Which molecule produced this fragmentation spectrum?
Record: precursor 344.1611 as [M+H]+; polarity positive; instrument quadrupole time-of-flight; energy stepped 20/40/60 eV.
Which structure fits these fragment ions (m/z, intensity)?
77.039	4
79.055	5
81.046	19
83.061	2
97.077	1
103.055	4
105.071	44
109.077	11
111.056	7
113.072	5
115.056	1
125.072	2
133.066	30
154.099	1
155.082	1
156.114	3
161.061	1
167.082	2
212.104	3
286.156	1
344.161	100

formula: C18H21N3O4
smiles: CCc1noc(COC2CN(C(=O)C3Cc4cccc(C)c4O3)C2)n1
